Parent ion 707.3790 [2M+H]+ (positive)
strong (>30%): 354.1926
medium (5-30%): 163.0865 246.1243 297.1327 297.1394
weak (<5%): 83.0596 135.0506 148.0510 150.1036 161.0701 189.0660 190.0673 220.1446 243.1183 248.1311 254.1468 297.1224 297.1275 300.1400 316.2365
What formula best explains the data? C19H23N5O2
Give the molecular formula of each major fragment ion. 354.1926 C19H24N5O2+, 246.1243 C13H16N3O2+, 189.0660 C10H9N2O2+, 163.0865 C9H11N2O+, 161.0701 C9H9N2O+, 83.0596 C4H7N2+
Structure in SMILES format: Cc1ncccc1NC(=O)C1CCC(=O)N(C2CC2)C1c1nccn1C
MS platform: Bruker timsTOF Pro 2
Collision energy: 20/40/60 eV combined
